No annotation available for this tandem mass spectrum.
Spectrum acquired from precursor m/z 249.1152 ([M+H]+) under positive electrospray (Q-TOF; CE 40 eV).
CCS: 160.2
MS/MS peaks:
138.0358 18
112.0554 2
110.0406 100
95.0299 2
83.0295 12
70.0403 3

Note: [M+H]+ assumed; M = 249.1152 - 1.0073 = 248.1079 Da.
Even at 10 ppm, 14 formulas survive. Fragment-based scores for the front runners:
C11H20O4S -1.2 ppm, 88%
C9H14F2N4O2 -2.3 ppm, 100%
C12H13FN4O +2.4 ppm, 100%
C7H16N6O2S +9.6 ppm, 90%
Candidates C12H13FN4O and C9H14F2N4O2 share identical fragment coverage; final call C12H13FN4O (+2.4 ppm, RDBE 8).
My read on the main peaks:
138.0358 C7H5FNO+, loss of C5H9N3
110.0406 C6H5FN+, loss of C6H9N3O
70.0403 C2H4N3+, loss of C10H10FNO
Fragments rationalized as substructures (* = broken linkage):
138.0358 *C(=O)Nc1ccc(F)cc1
110.0406 *Nc1ccc(F)cc1
70.0403 *n1cncn1
The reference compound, CC(CC(=O)Nc1ccc(F)cc1)n1cncn1, has the formula C12H13FN4O.
